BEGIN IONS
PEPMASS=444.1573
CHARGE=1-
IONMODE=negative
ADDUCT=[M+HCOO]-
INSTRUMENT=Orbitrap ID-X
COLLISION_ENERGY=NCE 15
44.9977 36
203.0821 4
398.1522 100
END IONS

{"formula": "C21H22FN3O4", "groups": "amide; methoxy; benzene ring; pyrimidine; aryl fluoride", "smiles": "c1cccc2c(=O)n(CC)c(=O)n(CC(=O)NC(C)c3cc(F)ccc3OC)c12"}
